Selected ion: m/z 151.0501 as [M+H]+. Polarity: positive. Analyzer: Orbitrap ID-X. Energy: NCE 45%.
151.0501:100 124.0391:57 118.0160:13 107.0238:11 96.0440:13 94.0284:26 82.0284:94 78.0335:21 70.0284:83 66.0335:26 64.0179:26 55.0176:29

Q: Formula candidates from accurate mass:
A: C7H6N2O2 (-0.7 ppm)
Q: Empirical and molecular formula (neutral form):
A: C7H6N2O2
Q: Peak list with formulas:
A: 124.0391 C6H6NO2+; 94.0284 C5H4NO+; 82.0284 C4H4NO+; 66.0335 C4H4N+; 64.0179 C4H2N+
Q: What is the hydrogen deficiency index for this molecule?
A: 6
Q: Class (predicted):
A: Organoheterocyclic compounds / Pyridines and derivatives
Q: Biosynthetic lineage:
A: Alkaloids / Nicotinic acid alkaloids
Q: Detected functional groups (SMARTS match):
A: methoxy, nitrile, pyridine
Q: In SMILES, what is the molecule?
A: COc1cc[nH]c(=O)c1C#N
Q: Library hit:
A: 3-Pyridinecarbonitrile, 1,2-dihydro-4-methoxy-2-oxo-
Q: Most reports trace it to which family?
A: Euphorbiaceae
